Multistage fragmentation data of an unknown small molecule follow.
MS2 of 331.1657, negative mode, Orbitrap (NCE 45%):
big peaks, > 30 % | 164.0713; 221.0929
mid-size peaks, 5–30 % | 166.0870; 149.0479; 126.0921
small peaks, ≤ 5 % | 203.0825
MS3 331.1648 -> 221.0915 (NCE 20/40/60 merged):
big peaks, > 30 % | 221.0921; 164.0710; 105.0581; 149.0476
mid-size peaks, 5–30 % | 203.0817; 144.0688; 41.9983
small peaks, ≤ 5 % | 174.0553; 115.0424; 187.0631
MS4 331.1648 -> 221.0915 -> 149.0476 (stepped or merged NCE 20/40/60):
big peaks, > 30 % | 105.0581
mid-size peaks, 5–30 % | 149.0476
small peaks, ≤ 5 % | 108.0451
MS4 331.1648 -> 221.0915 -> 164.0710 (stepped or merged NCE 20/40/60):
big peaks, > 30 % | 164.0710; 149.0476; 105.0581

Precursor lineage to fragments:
C18H23N2O4- -(C7H10O)-> C11H13N2O3- -(C3H6NO)-> C8H7NO2-
C18H23N2O4- -(C7H10O)-> C11H13N2O3- -(C2H3NO)-> C9H10NO2-
Which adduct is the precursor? [M-H]-
Elemental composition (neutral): C18H24N2O4
Translate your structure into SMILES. COC(=O)c1ccc(NC(=O)CNC(=O)C2CCCCC2)c(C)c1
